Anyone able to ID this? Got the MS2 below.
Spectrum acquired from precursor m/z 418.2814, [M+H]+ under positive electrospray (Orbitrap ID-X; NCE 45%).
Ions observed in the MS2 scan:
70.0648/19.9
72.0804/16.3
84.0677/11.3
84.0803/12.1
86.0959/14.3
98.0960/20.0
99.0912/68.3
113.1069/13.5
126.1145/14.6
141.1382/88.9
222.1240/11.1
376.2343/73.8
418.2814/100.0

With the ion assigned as [M+H]+, the free molecule has mass 418.2814 - 1.0073 = 417.2741.
Accurate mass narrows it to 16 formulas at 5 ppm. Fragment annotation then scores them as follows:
C22H35N5O3 +0.3 ppm, 100%
C20H37F2N5S +0.8 ppm, 100%
C17H36ClN9O +2.4 ppm, 100%
C19H36FN5O4 -2.4 ppm, 100%
Parsimony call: C22H35N5O3 (+0.3 ppm, RDBE 8) beats C20H37F2N5S, which covers the fragments equally but needs more heteroatom kinds.
How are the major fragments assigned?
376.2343 C19H30N5O3+, loss of propene (C3H6)
141.1382 C8H17N2+, loss of C14H19N3O3
99.0912 C5H11N2+, loss of C17H25N3O3
98.0960 C6H12N+, loss of C16H24N4O3
70.0648 C4H8N+, loss of C18H28N4O3
Product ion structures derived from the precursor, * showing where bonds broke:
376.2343 *N1CCN(CC#CCOC2CCN(c3cc(=O)n(C)c(=O)n3C)CC2)CC1
141.1382 *CN1CCN(C(C)C)CC1
99.0912 *CN1CCN(*)CC1
In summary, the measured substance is CC(C)N1CCN(CC#CCOC2CCN(c3cc(=O)n(C)c(=O)n3C)CC2)CC1, of composition C22H35N5O3.
